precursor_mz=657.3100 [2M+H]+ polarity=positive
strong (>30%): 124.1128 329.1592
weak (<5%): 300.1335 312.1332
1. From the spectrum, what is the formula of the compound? C15H19F3N4O
2. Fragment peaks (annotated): 124.1128 C8H14N+
3. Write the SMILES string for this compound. Cc1cc(C(F)(F)F)nc(C(=O)NC2CCC3(CC2)CC3N)n1
4. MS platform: Bruker timsTOF Pro 2
5. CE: 40 eV
6. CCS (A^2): 248.8
